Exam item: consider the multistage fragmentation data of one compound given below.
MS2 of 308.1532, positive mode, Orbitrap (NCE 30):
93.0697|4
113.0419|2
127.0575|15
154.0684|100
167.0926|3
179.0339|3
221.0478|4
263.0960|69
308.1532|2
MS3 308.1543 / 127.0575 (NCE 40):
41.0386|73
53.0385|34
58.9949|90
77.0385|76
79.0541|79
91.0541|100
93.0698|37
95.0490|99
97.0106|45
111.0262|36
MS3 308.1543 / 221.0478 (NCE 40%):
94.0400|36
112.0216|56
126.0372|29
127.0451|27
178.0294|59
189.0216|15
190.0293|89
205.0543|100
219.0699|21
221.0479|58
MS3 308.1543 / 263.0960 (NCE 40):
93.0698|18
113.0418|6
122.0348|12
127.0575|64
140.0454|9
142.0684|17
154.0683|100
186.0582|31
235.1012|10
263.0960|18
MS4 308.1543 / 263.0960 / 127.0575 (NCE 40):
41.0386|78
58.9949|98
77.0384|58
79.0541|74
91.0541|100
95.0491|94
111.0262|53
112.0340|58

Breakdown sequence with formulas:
C14H22N5OS+, minus C5H13N gives C9H9N4OS+
C14H22N5OS+, minus C2H7N gives C12H15N4OS+
Precursor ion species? [M+H]+. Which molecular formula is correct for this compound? C14H21N5OS. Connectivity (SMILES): CN(C)C(=O)c1cn[nH]c1NCc1ncc(C(C)(C)C)s1.
